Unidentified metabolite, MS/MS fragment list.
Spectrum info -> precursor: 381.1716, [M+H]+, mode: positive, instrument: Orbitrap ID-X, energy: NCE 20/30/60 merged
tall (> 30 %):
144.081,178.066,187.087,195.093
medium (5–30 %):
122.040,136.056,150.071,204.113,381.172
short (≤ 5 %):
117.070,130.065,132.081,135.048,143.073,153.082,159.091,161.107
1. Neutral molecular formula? C21H21FN4O2
2. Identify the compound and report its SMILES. O=C(NCCc1c[nH]c2ccccc12)NC1CC(=O)N(c2ccc(F)cc2)C1
